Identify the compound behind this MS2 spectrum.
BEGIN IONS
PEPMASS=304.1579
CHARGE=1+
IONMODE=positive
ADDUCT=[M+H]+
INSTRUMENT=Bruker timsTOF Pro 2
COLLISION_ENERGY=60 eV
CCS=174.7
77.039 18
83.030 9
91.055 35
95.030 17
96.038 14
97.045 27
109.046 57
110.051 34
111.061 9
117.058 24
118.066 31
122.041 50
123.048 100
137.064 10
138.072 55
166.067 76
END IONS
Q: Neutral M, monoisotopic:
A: 303.1495
Q: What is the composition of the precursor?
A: C15H19FN5O+
Q: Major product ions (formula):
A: 166.067 C9H9FNO+; 138.072 C8H9FN+; 123.048 C7H6FN+; 122.041 C7H5FN+; 109.046 C7H6F+; 97.045 C6H6F+; 96.038 C6H5F+; 95.030 C6H4F+
Q: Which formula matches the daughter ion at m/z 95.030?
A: C6H4F+
Q: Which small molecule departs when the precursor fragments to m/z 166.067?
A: C6H10N4
Q: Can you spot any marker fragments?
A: 109.046 = fluorobenzyl
Q: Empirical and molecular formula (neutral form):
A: C15H18FN5O
Q: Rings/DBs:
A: 9
Q: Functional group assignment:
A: amide, aniline nitrogen, benzene ring, aryl fluoride
Q: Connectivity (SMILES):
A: CN(C)c1ccc(C(=O)Nc2nnc(C3CC3)n2C)cc1F
Q: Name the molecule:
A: N-(5-cyclopropyl-4-methyl-4H-1,2,4-triazol-3-yl)-4-(dimethylamino)-3-fluorobenzamide
